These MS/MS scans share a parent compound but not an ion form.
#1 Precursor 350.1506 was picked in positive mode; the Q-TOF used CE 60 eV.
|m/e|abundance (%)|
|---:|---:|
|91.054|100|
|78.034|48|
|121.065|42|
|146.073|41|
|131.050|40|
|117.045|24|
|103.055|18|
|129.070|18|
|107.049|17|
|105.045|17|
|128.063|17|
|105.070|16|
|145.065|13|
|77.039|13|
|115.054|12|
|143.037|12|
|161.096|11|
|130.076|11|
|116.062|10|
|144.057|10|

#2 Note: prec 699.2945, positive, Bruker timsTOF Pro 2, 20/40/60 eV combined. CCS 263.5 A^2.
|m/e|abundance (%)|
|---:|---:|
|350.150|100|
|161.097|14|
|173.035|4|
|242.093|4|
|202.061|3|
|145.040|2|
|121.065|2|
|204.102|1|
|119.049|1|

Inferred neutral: 349.1433 from 350.1506 as [M+H]+; 349.1436 from 699.2945 as [2M+H]+
1. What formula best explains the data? C20H19N3O3
2. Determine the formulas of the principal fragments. from the [M+H]+ precursor, 146.073 C8H8N3+; 131.050 C9H7O+; 121.065 C8H9O+; 91.054 C7H7+; 78.034 C5H4N+
3. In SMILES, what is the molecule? COc1ccccc1C1CCN(C(=O)c2cc(-c3ccccn3)no2)C1
